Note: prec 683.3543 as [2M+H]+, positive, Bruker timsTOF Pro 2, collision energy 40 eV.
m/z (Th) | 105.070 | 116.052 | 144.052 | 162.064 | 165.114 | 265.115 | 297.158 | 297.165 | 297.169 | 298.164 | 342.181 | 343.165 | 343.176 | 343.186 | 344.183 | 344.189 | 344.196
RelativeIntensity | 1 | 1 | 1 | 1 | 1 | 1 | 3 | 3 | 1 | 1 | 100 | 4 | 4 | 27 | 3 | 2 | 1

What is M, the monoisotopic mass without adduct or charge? 341.1739
Provide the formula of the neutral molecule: C19H23N3O3
Elucidated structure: Cc1cc(C#N)ccc1C(=O)N1CCC(C2CCC(C(N)=O)O2)CC1
Compound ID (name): (2R,5S)-5-[1-(4-cyano-2-methylbenzoyl)piperidin-4-yl]oxolane-2-carboxamide
